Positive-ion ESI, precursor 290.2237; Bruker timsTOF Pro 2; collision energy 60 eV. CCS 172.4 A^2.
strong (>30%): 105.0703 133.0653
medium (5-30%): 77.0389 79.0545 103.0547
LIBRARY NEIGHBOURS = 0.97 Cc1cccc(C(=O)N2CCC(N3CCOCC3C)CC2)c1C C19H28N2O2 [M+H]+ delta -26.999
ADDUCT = [M+H]+
NEUTRAL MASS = 289.2154
CANDIDATE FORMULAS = C14H28FN3O2 (-0.5 ppm), C15H32NO2P (-2.2 ppm), C16H32ClNO (-2.8 ppm), C17H27N3O (+3.5 ppm), C10H24FN9 (+8.8 ppm); 6 CHNOPSFCl formulas within 10 ppm
FORMULA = C17H27N3O
PRECURSOR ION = C17H28N3O+
FRAGMENTS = 133.0653 C9H9O+; 105.0703 C8H9+; 79.0545 C6H7+
SMILES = Cc1cccc(C(=O)NCCCN2CCN(C)CC2)c1C
